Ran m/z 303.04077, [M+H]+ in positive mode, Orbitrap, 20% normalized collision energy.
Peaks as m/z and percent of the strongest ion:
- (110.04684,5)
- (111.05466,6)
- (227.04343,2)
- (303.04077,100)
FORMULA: C12H9F3N2O2S
GROUPS: sulfone, benzene ring, pyridine, trifluoromethyl
SMILES: Nc1cccnc1S(=O)(=O)c1cccc(C(F)(F)F)c1
